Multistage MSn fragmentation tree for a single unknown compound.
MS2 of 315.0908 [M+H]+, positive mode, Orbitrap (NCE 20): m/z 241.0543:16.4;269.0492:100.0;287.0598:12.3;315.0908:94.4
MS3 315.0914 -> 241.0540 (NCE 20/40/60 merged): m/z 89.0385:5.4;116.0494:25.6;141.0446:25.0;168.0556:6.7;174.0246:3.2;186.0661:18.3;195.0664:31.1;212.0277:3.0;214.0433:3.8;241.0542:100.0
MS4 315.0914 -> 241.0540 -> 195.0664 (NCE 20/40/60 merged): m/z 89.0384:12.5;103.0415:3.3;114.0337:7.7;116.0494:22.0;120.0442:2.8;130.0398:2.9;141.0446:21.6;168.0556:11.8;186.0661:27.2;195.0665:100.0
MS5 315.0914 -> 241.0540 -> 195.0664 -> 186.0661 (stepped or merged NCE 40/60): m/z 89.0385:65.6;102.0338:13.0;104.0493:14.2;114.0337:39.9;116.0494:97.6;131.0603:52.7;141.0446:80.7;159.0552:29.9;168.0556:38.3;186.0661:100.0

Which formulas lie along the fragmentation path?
C15H15N4O2S+ -(C3H6O2)-> C12H9N4S+ -(CH2S)-> C11H7N4+
formula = C15H14N4O2S
smiles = CCOC(=O)CSc1ncnc2c1cnn2-c1ccccc1
name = ethyl 2-({1-phenyl-1H-pyrazolo[3,4-d]pyrimidin-4-yl}sulfanyl)acetate
